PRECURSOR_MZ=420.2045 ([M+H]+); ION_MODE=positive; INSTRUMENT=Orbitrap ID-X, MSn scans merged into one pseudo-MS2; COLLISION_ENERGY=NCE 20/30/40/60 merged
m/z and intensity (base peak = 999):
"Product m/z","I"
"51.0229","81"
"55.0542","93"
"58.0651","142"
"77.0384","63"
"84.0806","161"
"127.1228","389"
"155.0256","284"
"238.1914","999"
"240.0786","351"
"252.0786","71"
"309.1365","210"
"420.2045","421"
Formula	C22H30ClN3O3
Groups	amide; lactam; methoxy; tertiary amine; benzene ring; aryl chloride
Smiles	COc1ccc(CC(=O)N2CCCN(C3CCN(CC4CC4)C3=O)CC2)cc1Cl
Name	3-{4-[2-(3-CHLORO-4-METHOXYPHENYL)ACETYL]-1,4-DIAZEPAN-1-YL}-1-(CYCLOPROPYLMETHYL)PYRROLIDIN-2-ONE
